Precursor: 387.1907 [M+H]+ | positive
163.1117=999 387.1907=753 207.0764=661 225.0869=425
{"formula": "C21H26N2O5", "fragments": "225.0869 C10H13N2O4+, 207.0764 C10H11N2O3+, 163.1117 C11H15O+", "smiles": "COc1ccc(CC(C)(C)NCC(O)c2cc(O)cc3c2OCC(=O)N3)cc1", "name": "Olodaterol", "instrument": "Orbitrap ID-X", "collision_energy": "15% (normalized)"}
